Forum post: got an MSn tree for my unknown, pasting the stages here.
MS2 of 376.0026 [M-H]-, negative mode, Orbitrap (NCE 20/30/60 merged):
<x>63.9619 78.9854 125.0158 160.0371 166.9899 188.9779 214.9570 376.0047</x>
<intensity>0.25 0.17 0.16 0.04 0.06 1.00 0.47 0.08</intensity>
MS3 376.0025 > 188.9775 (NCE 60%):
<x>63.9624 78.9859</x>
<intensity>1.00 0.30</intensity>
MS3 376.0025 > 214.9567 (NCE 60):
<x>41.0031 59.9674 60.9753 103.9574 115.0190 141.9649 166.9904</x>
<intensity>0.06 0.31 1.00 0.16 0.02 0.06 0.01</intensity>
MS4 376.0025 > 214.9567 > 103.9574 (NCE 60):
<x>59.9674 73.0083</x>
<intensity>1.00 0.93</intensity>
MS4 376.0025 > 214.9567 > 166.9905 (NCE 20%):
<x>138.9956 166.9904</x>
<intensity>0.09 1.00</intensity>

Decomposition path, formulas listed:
C15H10ClF3NO3S- -(C8H4F3NO)-> C7H6ClO2S-
C15H10ClF3NO3S- -(C7H6F3N)-> C8H4ClO3S- -(C6H4Cl)-> C2O3S-
C15H10ClF3NO3S- -(C7H6F3N)-> C8H4ClO3S- -(OS)-> C8H4ClO2-
FORMULA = C15H11ClF3NO3S
SMILES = O=C(CS(=O)(=O)c1ccc(Cl)cc1)Nc1ccc(C(F)(F)F)cc1
